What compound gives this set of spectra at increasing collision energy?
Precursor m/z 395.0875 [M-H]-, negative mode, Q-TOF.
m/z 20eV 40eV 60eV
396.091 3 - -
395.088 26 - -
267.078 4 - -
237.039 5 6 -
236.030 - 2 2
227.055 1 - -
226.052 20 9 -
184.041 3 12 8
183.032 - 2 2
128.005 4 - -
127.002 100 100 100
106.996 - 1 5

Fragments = 226.052 C13H8NO3-; 127.002 C6H4FS-
Formula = C21H17FN2O3S
Smiles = Cc1noc(C)c1NC(=O)c1oc2ccccc2c1CSc1ccccc1F
